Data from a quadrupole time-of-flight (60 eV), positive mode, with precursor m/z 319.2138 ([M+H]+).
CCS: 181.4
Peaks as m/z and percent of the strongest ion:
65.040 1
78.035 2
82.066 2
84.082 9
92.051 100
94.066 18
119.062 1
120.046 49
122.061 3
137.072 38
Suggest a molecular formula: C17H26N4O2. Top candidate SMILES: Cc1cncc(C(=O)NC2CCN(C(=O)NC(C)(C)C)CC2)c1.
